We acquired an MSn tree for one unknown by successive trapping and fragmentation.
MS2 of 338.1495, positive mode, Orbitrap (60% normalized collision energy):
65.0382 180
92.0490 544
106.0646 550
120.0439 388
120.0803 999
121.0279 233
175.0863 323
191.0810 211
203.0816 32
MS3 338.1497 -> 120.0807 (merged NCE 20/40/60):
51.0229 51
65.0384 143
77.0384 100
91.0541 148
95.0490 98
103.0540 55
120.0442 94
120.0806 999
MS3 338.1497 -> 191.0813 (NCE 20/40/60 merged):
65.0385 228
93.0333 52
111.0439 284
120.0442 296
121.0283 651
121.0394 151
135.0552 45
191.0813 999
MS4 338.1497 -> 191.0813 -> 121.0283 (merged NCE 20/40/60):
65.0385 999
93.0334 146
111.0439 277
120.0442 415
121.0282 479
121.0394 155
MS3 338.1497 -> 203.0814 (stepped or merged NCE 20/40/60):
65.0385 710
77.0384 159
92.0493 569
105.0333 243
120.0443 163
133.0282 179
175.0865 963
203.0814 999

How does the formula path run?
C19H20N3O3+ -(C11H10N2O3)-> C8H10N+
C19H20N3O3+ -(C9H9NO)-> C10H11N2O2+
C19H20N3O3+ -(C8H9NO)-> C11H11N2O2+
{"adduct": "[M+H]+", "formula": "C19H19N3O3", "smiles": "N(C(=O)COc1cccc(-c2nnc(CC)o2)c1)c1ccccc1C"}
